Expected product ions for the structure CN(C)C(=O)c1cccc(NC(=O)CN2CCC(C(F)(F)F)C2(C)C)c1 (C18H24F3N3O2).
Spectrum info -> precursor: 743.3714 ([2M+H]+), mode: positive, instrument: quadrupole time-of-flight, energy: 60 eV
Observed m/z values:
|m/z|RA|Annotation|
|:---|:---|:---|
|160.0945|4|C8H12F2N+|
|165.1030|14||
|180.1000|100|C8H13F3N+|
|327.1316|6|C16H18F3N2O2+|
|372.1893|48|C18H25F3N3O2+|
CCS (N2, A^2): 261.3
